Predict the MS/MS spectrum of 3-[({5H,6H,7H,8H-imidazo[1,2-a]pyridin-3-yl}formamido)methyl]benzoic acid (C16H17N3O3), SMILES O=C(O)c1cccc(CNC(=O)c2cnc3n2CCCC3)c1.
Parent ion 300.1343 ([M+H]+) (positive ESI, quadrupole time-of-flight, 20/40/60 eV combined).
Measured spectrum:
BEGIN PEAKS
81.0448 <11>
82.0525 <8>
107.0243 <5>
123.0921 <21>
135.0446 <17>
149.0716 <20>
282.1238 <8>
300.1346 <100>
END PEAKS
